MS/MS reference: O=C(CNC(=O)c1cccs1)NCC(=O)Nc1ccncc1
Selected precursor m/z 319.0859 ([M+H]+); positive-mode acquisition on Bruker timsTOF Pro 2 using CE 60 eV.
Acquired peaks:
strong (>30%): 95.0615 [C5H7N2+] 110.9907 [C5H3OS+]
medium (5-30%): 78.0351 [C5H4N+]
weak (<5%): 82.9961 [C4H3S+] 107.0612 [C6H7N2+]
Collision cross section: 173.0
